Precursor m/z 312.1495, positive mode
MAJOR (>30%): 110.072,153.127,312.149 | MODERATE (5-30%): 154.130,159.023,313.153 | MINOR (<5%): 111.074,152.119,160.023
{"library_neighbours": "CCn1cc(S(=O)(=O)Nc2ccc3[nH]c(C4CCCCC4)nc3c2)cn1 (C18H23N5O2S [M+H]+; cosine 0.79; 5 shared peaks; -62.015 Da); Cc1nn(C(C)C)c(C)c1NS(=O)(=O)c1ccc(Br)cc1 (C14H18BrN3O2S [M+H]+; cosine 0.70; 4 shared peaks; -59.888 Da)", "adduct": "[M+H]+", "formula": "C13H21N5O2S", "rdbe": "6", "smiles": "CCn1cc(S(=O)(=O)Nc2n[nH]c(C)c2CC(C)C)cn1", "instrument": "Bruker timsTOF Pro 2", "collision_energy": "20 eV", "ccs": "172.0"}
